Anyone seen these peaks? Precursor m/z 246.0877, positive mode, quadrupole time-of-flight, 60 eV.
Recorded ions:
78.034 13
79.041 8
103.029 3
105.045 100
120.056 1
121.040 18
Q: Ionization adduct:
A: [M+H]+
Q: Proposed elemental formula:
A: C12H11N3O3
Q: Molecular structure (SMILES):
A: O=C(OCc1nc(-c2cccnc2)no1)C1CC1
Q: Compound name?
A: [3-(pyridin-3-yl)-1,2,4-oxadiazol-5-yl]methyl cyclopropanecarboxylate
